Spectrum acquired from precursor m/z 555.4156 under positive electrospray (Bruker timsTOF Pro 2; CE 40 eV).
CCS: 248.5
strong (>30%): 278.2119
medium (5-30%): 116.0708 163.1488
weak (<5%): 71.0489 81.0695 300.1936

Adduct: [2M+H]+
Formula: C17H27NO2
Smiles: CC(NC(=O)C1CCCO1)C12CC3CC(CC(C3)C1)C2
